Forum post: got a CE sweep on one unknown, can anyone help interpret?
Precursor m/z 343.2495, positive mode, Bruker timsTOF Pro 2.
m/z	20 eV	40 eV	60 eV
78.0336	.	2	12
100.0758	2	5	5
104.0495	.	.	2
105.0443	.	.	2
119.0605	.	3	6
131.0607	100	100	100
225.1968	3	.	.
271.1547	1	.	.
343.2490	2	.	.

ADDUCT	[M+H]+
FRAGMENTS	131.0607 C8H7N2+
FORMULA	C20H30N4O
SMILES	c1cccc2ncc(CNCC3(CN4CCOCC4)CCCCC3)n12
NAME	({imidazo[1,2-a]pyridin-3-yl}methyl)({1-[(morpholin-4-yl)methyl]cyclohexyl}methyl)amine
